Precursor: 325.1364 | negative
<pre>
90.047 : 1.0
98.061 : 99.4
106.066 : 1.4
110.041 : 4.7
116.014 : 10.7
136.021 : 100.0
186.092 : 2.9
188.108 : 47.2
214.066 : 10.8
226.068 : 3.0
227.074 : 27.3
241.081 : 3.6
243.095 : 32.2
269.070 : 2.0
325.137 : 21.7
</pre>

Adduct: [M-H]-
Candidate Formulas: C12H19FN8S (-0.2 ppm), C13H27ClN2O3S (+1.8 ppm), C19H19FN2O2 (+1.9 ppm), C14H20ClFN6 (+4.5 ppm), C16H20F6 (-9.9 ppm); 43 CHNOPSFCl formulas within 10 ppm
Formula: C19H19FN2O2
Fragments: 243.095 C14H12FN2O-; 241.081 C14H10FN2O-; 226.068 C14H9FNO-; 188.108 C12H14NO-; 136.021 C7H3FNO-; 116.014 C7H2NO-; 110.041 C6H5FN-; 98.061 C5H8NO-
Groups: amide; benzene ring; aryl fluoride
Smiles: CC1CC1C(=O)NCc1ccc(C(=O)Nc2ccc(F)cc2)cc1
Instrument: Bruker timsTOF Pro 2
Collision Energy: 40 eV
Ccs: 192.1
